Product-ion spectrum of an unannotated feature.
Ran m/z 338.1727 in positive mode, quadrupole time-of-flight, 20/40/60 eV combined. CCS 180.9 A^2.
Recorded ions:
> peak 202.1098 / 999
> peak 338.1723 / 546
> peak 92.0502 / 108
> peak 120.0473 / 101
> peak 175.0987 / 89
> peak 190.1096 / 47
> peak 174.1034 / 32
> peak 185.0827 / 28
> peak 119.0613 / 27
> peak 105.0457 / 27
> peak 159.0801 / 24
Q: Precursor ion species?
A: [M+H]+
Q: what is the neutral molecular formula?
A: C17H19N7O
Q: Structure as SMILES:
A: CCc1nnc(C2CN(C(=O)c3ccc(C)nc3)Cc3c[nH]nc32)[nH]1
